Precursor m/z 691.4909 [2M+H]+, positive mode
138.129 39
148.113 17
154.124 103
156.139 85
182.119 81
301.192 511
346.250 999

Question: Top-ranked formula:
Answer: C20H31N3O2
Question: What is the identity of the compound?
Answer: N-({4-[(dimethylamino)methyl]phenyl}methyl)-4-(oxolan-2-yl)piperidine-1-carboxamide
Question: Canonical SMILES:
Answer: CN(C)Cc1ccc(CNC(=O)N2CCC(C3CCCO3)CC2)cc1
Question: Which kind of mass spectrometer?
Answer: Bruker timsTOF Pro 2
Question: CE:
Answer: stepped 20/40/60 eV
Question: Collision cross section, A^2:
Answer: 262.3
